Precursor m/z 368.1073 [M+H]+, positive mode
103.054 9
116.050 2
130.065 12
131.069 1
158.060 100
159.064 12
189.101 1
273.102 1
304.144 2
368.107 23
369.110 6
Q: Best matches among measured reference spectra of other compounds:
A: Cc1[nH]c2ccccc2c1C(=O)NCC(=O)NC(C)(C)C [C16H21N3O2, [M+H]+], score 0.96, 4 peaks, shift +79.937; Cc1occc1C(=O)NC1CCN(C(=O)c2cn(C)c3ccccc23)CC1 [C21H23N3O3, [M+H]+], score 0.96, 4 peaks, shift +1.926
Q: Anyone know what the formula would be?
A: C19H17N3O3S
Q: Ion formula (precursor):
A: C19H18N3O3S+
Q: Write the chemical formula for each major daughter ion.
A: 158.060 C10H8NO+; 130.065 C9H8N+
Q: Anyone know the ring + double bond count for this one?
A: 13
Q: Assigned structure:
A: CN(Cc1coc(-c2ccccc2)n1)S(=O)(=O)Cc1ccccc1C#N
Q: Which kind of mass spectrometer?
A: Bruker timsTOF Pro 2
Q: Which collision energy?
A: 20 eV
Q: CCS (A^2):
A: 181.8
